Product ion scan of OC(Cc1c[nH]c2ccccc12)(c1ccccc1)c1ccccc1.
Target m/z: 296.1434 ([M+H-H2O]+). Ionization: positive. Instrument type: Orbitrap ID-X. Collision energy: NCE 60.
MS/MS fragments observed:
<mass>91.0540 103.0540 178.0777 179.0855 191.0854 204.0809 217.0888 218.0963 277.1039 280.1114 294.1288</mass>
<ab>18 10 100 26 18 15 66 33 7 7 7</ab>
<assignment>"C7H7+" "C8H7+" "C14H10+" "C14H11+" "" "" "C16H11N+" "C16H12N+" "" "" ""</assignment>
